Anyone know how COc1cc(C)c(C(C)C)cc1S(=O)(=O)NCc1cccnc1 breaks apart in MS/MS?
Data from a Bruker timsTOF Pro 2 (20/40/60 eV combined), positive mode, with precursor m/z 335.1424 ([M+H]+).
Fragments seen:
mz,intensity
77.0386,35
79.0417,227
80.0496,176
91.0545,64
92.0497,164
93.0637,66
105.0701,234
107.0607,586
121.0653,100
133.0652,95
133.1018,68
179.1073,73
227.0744,179
255.1621,37
335.1432,999
